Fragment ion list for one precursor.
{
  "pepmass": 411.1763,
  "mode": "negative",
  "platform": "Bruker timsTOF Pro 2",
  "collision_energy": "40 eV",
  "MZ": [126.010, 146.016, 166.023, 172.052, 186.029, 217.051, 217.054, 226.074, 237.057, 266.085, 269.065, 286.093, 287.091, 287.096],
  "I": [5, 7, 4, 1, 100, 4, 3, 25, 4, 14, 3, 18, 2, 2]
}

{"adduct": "[M-H]-", "formula": "C18H23F3N6O2", "smiles": "O=C(CCNC(=O)NC1CCCCC1)NCc1nnc2ccc(C(F)(F)F)cn12"}
